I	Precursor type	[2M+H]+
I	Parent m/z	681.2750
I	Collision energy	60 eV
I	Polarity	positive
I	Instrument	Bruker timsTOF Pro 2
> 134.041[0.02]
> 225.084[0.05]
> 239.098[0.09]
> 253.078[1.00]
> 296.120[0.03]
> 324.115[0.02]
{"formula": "C18H17FN4O2", "fragments": "239.098 C15H12FN2+", "smiles": "c1c(CNc2cccc(C(=O)N(C)CC(N)=O)c2)ccc(F)c1C#N"}
